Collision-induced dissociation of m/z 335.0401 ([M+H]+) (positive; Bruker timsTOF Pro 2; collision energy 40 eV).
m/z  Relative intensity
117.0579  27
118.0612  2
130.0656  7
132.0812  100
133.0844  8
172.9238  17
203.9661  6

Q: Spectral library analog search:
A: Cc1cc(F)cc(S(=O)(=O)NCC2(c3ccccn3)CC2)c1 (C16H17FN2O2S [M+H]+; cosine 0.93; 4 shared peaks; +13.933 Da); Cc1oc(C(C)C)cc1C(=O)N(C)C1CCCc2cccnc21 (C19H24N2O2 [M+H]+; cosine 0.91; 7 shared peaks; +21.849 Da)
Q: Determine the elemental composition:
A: C15H15BrN2O2
Q: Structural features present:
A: amide; pyridine; furan; aryl bromide
Q: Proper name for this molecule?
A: 2-bromo-N-methyl-N-(5,6,7,8-tetrahydroquinolin-8-yl)furan-3-carboxamide
Q: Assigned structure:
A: CN(C(=O)c1ccoc1Br)C1CCCc2cccnc21
